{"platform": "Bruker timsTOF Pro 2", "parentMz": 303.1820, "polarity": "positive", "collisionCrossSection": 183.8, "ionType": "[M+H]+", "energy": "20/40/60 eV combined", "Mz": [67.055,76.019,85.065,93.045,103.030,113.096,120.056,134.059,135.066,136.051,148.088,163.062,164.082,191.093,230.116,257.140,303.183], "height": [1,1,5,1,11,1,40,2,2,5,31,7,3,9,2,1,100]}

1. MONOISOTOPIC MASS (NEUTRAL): 302.1743
2. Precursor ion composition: C16H23N4O2+
3. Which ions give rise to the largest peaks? 191.093 C9H11N4O+, 163.062 C7H7N4O+, 120.056 C6H6N3+, 103.030 C6H3N2+, 85.065 C5H9O+
4. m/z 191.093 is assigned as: C9H11N4O+
5. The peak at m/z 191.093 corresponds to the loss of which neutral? C7H12O
6. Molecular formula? C16H22N4O2
7. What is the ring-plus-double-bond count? 8
8. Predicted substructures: pyridine
9. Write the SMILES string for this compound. c1cc(-c2noc(C3(OCC)CCCC3)n2)cnc1NCC
